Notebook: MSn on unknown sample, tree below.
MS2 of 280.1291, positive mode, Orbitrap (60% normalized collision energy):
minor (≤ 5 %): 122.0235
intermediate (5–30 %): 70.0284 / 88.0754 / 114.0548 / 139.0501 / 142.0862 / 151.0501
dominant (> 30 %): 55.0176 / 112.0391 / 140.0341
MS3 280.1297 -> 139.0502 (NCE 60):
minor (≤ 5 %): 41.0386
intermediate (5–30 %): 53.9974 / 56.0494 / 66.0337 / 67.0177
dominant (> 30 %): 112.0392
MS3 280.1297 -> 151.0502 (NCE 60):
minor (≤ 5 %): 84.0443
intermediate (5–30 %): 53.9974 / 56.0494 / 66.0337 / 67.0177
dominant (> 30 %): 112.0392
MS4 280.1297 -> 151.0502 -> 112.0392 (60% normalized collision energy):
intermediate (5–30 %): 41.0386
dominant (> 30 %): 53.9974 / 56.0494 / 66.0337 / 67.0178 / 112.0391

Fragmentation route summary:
C13H18N3O4+ -(C7H11NO2)-> C6H7N2O2+
C13H18N3O4+ -(C6H11NO2)-> C7H7N2O2+ -(C2HN)-> C5H6NO2+
ADDUCT	[M+H]+
FORMULA	C13H17N3O4
SMILES	O1CCN(C(=O)CCNC(=O)c2ncccc2O)CC1
